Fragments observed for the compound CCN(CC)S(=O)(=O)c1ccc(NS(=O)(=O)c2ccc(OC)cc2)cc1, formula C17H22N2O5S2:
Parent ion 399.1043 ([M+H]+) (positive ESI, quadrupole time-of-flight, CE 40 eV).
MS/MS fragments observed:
strong (>30%): 171.0117 [C7H7O3S+]
medium (5-30%): 107.0495 [C7H7O+] 155.0168 [C7H7O2S+] 123.0445 135.0559 173.0085 171.0809 262.0539 [C13H12NO3S+] 77.0391 [C6H5+] 183.0682
weak (<5%): 74.0966 [C4H12N+] 72.0810 [C4H10N+]
CCS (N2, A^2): 196.2
